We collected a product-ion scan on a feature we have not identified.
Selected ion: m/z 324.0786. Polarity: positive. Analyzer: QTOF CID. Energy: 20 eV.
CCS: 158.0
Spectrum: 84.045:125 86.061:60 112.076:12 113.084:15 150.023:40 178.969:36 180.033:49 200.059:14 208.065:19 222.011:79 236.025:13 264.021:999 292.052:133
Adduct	[M+H]+
Neutral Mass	323.0707
Precursor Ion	C11H19ClN3O4S+
Fragments	292.052 C10H15ClN3O3S+; 264.021 C8H11ClN3O3S+; 222.011 C6H9ClN3O2S+; 180.033 C5H10NO4S+; 178.969 C4H4ClN2O2S+; 150.023 C4H8NO3S+; 86.061 C4H8NO+; 84.045 C4H6NO+
Neutral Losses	CH4O (methanol) to 292.052
Formula	C11H18ClN3O4S
Rdbe	4
Groups	methoxy, sulfonamide, morpholine, pyrazole, aryl chloride
Smiles	COCCC1COCCN1S(=O)(=O)c1c(Cl)cnn1C
